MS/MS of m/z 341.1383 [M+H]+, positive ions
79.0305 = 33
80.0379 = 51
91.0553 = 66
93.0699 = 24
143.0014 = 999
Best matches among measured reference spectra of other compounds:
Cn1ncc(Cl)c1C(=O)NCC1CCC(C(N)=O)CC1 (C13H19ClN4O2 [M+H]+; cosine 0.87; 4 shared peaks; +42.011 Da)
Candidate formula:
C15H21ClN4O3
Which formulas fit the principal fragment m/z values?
143.0014 C5H4ClN2O+, 91.0553 C7H7+, 80.0379 C4H4N2+
Candidate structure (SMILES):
Cn1ncc(Cl)c1C(=O)N1CCC(C2CCC(C(N)=O)O2)CC1
Instrument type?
Bruker timsTOF Pro 2
Collision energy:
60 eV
CCS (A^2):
170.7
